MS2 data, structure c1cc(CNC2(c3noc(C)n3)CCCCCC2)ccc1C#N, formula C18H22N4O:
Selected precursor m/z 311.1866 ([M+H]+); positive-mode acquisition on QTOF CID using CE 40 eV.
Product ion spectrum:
93.071:9.9
95.087:33.7
109.077:6.9
116.050:100.0
120.082:14.7
137.108:69.0
179.119:7.7
227.155:48.3
Collision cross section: 181.6
